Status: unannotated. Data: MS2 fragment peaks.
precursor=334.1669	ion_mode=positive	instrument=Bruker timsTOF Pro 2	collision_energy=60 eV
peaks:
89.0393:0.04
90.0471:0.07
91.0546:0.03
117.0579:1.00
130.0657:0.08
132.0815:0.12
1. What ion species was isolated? [M+H]+
2. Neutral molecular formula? C19H19N5O
3. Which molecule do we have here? 1-(3-methylphenyl)-N-{[1-(pyridin-2-yl)cyclopropyl]methyl}-1H-1,2,3-triazole-4-carboxamide
4. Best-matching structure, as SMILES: Cc1cccc(-n2cc(C(=O)NCC3(c4ccccn4)CC3)nn2)c1
